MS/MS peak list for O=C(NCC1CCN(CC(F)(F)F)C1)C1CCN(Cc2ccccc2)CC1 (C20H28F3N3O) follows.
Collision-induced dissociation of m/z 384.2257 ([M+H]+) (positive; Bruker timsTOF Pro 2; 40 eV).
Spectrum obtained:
91.0546 780
141.1026 21
164.0683 31
166.0843 53
174.1280 156
202.1227 999
384.2260 88
Ion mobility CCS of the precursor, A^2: 190.2
